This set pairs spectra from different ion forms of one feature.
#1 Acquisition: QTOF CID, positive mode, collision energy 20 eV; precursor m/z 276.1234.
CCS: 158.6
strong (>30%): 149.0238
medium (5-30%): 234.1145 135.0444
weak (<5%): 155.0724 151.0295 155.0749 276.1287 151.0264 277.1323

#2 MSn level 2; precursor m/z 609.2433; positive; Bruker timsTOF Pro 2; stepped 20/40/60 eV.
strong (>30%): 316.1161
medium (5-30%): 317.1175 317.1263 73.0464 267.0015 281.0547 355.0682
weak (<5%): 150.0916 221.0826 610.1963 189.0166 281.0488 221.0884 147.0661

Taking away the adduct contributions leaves 293.1267 from 276.1234 as [M+H-H2O]+, 293.1270 from 609.2433 as [2M+Na]+.
formula	C15H19NO5
fragments	from the [M+H-H2O]+ precursor, 234.1145 C13H16NO3+, 155.0724 C8H11O3+, 149.0238 C8H5O3+, 135.0444 C8H7O2+
smiles	CC(C)CN(CCC(=O)O)C(=O)c1cccc2c1OCO2
